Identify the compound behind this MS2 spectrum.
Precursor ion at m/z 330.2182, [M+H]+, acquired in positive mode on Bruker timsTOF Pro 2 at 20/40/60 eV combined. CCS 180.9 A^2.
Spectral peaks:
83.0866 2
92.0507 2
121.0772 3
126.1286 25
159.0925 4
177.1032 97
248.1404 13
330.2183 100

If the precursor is [M+H]+, then M = 330.2182 - 1.0073 = 329.2109 Da.
Taking C19H27N3O2 from the 20 candidates at 10 ppm (+1.8 ppm error, RDBE 8).
Main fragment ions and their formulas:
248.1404 C13H18N3O2+, loss of C6H10
177.1032 C10H13N2O+, loss of C9H15NO
159.0925 C10H11N2+, loss of C9H17NO2
126.1286 C8H16N+, loss of C11H12N2O2
Substructures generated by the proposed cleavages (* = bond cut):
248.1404 *N(C)CC(=O)Nc1cccc(N2CCCC2=O)c1
177.1032 *Nc1cccc(N2CCCC2=O)c1
126.1286 *CN(C)C1CCCCC1
What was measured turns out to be CN(CC(=O)Nc1cccc(N2CCCC2=O)c1)C1CCCCC1, i.e. C19H27N3O2.
